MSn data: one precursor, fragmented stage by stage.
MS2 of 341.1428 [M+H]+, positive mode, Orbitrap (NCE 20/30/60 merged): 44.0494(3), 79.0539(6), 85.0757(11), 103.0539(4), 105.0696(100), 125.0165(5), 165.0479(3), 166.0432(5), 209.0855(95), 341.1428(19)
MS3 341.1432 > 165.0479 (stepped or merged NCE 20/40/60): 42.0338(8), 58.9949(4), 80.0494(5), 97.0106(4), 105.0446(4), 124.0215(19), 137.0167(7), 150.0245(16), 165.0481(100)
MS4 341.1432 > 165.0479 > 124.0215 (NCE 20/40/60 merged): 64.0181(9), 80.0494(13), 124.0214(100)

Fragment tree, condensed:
C18H21N4OS+ -(C10H12N2O)-> C8H9N2S+ -(C2H3N)-> C6H6NS+
1. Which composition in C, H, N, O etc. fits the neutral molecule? C18H20N4OS
2. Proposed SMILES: C1CN(c2snc(C)c2C#N)CCN1C(=O)Cc1ccc(C)cc1
